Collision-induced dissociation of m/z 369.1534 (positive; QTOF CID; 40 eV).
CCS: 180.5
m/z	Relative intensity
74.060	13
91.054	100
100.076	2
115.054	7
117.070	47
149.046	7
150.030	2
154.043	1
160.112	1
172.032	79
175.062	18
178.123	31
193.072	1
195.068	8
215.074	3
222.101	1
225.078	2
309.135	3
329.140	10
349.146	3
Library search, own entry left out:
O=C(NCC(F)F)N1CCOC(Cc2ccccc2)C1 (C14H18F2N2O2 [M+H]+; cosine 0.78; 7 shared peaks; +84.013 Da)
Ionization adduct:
[M+H]+
Chemical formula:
C17H19F3N4O2
Fragment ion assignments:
117.070 C9H9+, 91.054 C7H7+, 74.060 C3H8NO+
Deduced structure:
Cn1cc(NC(=O)N2CCOC(Cc3ccccc3)C2)c(C(F)(F)F)n1
